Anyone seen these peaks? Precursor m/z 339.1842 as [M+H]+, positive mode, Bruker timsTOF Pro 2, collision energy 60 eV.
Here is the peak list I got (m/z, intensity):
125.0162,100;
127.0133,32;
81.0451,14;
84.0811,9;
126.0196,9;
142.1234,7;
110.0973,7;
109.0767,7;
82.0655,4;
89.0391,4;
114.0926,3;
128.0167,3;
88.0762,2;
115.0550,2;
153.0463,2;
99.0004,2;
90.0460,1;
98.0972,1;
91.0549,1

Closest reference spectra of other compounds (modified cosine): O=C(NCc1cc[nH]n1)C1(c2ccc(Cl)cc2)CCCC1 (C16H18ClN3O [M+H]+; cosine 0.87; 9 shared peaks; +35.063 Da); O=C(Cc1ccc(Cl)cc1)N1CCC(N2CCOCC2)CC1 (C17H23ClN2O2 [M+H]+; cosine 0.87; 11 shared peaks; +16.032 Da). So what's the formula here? C18H27ClN2O2. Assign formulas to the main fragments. 142.1234 C8H16NO+, 125.0162 C7H6Cl+, 114.0926 C6H12NO+, 110.0973 C7H12N+, 109.0767 C6H9N2+, 84.0811 C5H10N+, 82.0655 C5H8N+. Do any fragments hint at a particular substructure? 125.0162 = chlorobenzyl; 84.0811 = tetrahydropyridinium (piperidine type). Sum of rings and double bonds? 6. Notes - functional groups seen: amide, methoxy, tertiary amine, benzene ring, piperidine, aryl chloride. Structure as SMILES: COCCN1CCCC(NC(=O)C(C)(C)c2ccccc2Cl)C1.
